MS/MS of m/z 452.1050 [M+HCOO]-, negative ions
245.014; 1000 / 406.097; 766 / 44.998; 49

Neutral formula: C19H22ClN3O3S
In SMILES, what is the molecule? O=C(NCCCc1ccccc1)Nc1ccc(Cl)c(N2CCCS2(=O)=O)c1
Instrument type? Orbitrap ID-X
Energy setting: NCE 20%
